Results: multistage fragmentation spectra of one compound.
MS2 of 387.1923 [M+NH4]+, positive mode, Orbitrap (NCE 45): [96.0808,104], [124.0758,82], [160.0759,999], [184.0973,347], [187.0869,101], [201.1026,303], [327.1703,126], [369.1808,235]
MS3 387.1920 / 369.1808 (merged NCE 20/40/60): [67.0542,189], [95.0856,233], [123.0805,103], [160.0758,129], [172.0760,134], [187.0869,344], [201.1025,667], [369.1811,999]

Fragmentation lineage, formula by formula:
C21H27N2O5+, minus H2O gives C21H25N2O4+
Question: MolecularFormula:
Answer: C21H23NO5
Question: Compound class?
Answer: Benzazepines
Question: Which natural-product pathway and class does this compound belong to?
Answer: Alkaloids; Tyrosine alkaloids; Isoquinoline alkaloids
Question: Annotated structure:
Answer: COc1cc2c(cc1O)C1(OC)Cc3ccc4c(c3C1N(C)CC2)OCO4
Question: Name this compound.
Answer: Fumaritridine
Question: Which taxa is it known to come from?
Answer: Fumaria rostellata
